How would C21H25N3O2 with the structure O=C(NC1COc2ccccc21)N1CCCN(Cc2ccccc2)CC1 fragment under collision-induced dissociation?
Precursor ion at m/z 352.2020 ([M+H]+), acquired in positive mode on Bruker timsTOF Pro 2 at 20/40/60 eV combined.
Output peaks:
strong: 91.0554 [C7H7+],191.1553 [C12H19N2+] | medium: 119.0500 [C8H7O+] | weak: 99.0926 [C5H11N2+]
CCS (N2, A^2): 182.8
